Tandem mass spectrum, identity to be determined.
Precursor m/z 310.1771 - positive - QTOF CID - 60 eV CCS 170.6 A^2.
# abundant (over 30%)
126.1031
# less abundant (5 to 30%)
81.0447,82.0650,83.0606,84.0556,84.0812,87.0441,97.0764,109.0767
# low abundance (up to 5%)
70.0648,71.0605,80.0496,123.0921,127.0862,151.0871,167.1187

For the [M+H]+ case the neutral comes to 310.1771 - 1.0073 = 309.1698 Da.
A 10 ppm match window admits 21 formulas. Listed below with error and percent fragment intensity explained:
C15H23N3O4 +3.1 ppm, 98%
C9H24N7O3P +6.5 ppm, 97%
C10H21F2N7O2 -8.6 ppm, 97%
Most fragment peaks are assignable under C15H23N3O4, so it is kept (+3.1 ppm, RDBE 6).
The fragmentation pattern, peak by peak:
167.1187 C9H15N2O+, loss of C6H9NO3
126.1031 C6H12N3+, loss of C9H12O4
109.0767 C6H9N2+, loss of C9H15NO4
97.0764 C5H9N2+, loss of C10H15NO4
87.0441 C4H7O2+, loss of C11H17N3O2
84.0812 C5H10N+, loss of C10H14N2O4; tetrahydropyridinium (piperidine type)
83.0606 C4H7N2+, loss of C11H17NO4
82.0650 C5H8N+, loss of C10H16N2O4
81.0447 C4H5N2+, loss of C11H19NO4
Structural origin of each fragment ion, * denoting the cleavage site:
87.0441 *C1COCCO1
84.0812 *C1CCCN(*)C1
82.0650 *C1CCCN(*)C1
Answer: 1-(1,4-dioxane-2-carbonyl)-3-[5-(propan-2-yl)-1,2,4-oxadiazol-3-yl]piperidine; C15H23N3O4; CC(C)c1nc(C2CCCN(C(=O)C3COCCO3)C2)no1
